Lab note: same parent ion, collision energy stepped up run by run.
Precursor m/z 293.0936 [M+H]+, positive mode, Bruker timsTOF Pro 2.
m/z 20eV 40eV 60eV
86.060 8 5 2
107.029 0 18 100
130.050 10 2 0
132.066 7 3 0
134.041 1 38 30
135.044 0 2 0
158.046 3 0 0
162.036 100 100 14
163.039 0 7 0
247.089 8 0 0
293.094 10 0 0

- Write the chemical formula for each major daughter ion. 162.036 C9H5FNO+, 134.041 C8H5FN+, 130.050 C5H8NO3+
- Empirical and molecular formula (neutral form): C14H13FN2O4
- What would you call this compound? 4-(4-fluoro-1H-indole-2-carbonyl)morpholine-2-carboxylic acid
- 2D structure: O=C(O)C1CN(C(=O)c2cc3c(F)cccc3[nH]2)CCO1
